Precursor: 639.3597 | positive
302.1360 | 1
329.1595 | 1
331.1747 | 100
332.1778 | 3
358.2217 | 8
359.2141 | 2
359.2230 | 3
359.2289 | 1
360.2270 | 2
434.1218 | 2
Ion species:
[2M+Na]+
Elemental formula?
C15H24N4O3
Instrument:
Bruker timsTOF Pro 2
Which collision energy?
stepped 20/40/60 eV
Collision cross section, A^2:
227.2
